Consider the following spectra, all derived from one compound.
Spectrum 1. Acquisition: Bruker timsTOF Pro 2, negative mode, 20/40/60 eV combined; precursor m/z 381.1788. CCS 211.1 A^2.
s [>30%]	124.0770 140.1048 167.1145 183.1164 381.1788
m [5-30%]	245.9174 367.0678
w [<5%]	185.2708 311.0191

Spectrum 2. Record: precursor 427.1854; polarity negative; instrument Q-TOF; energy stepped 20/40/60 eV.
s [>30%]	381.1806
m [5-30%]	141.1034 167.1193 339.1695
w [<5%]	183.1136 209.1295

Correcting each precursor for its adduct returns 382.1861 from 381.1788 as [M-H]-, 382.1872 from 427.1854 as [M+HCOO]-.
- Formula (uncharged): C20H25F3N2O2
- Product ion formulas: from the [M+HCOO]- precursor, 381.1806 C20H24F3N2O2-; 339.1695 C18H22F3N2O-; 209.1295 C11H17N2O2-; 167.1193 C9H15N2O-; 141.1034 C7H13N2O-
- Predicted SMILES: CC(=O)NC(CC1CCC1)C(=O)NC1CC(c2ccc(C(F)(F)F)cc2)C1
